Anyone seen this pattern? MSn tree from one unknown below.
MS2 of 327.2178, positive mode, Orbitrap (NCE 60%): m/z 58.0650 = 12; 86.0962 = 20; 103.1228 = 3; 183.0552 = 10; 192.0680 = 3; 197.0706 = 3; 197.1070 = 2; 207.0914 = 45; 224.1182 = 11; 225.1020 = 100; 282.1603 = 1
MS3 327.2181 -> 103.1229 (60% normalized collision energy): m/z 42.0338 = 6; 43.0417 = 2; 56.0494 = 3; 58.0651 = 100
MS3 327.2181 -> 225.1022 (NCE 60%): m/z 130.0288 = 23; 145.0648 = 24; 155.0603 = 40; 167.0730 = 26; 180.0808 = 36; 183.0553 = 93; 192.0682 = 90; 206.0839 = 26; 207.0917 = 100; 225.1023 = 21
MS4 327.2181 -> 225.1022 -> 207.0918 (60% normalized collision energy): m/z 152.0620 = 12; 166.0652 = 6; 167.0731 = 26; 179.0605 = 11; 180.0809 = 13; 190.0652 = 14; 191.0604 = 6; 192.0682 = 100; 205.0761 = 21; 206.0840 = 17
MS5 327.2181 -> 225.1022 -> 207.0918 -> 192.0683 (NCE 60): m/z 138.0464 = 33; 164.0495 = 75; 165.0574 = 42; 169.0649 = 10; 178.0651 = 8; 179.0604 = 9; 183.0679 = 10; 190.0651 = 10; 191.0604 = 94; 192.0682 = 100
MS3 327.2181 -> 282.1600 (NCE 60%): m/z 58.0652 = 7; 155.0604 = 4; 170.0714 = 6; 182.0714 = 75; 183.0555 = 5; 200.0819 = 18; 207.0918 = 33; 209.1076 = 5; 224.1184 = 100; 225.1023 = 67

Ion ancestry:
C19H27N4O+ -(C14H12N2O)-> C5H15N2+
C19H27N4O+ -(C5H14N2)-> C14H13N2O+ -(H2O)-> C14H11N2+ -(CH3)-> C13H8N2+
C19H27N4O+ -(C2H7N)-> C17H20N3O+
{"adduct": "[M+H]+", "formula": "C19H26N4O", "smiles": "CN(C)CCCNC(=O)c1ccccc1-c1n[nH]c2c1CCCC2"}
